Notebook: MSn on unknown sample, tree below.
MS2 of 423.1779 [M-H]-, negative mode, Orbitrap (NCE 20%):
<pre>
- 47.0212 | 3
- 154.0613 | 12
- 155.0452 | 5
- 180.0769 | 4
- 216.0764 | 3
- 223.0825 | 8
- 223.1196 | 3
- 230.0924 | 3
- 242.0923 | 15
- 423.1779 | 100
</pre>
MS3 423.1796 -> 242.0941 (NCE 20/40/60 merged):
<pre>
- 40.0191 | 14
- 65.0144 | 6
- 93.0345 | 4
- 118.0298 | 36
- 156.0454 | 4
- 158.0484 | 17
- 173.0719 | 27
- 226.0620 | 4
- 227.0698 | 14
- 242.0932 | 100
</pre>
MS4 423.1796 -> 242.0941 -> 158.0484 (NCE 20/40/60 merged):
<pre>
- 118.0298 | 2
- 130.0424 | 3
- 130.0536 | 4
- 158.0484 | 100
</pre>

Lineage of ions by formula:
C21H23N6O4- -(C8H11N3O2)-> C13H12N3O2- -(C4H6NO)-> C9H6N2O-
{"formula": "C21H24N6O4", "smiles": "COc1ccccc1-c1cc(C(=O)N2CCN(c3cc(=O)n(C)c(=O)n3C)CC2)[nH]n1"}
